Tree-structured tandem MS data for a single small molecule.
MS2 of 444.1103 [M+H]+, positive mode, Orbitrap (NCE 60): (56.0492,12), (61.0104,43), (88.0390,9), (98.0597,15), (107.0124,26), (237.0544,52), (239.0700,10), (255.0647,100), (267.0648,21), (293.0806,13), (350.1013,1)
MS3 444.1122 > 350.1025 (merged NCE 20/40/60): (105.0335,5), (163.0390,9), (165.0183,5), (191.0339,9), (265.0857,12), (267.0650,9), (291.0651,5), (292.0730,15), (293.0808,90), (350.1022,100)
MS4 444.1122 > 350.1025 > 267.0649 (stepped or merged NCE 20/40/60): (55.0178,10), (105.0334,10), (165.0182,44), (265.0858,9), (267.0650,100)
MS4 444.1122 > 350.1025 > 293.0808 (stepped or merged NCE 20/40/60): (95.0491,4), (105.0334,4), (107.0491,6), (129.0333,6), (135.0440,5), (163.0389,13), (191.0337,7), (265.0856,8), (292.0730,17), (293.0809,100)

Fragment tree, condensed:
C22H22NO7S+ -(C2H6O2S)-> C20H16NO5+ -(C4H5NO)-> C16H11O4+
C22H22NO7S+ -(C2H6O2S)-> C20H16NO5+ -(C2H3NO)-> C18H13O4+
1. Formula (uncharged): C22H21NO7S
2. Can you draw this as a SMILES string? CSCCC(NC(=O)COc1cc(O)c2c(=O)cc(-c3ccccc3)oc2c1)C(=O)O
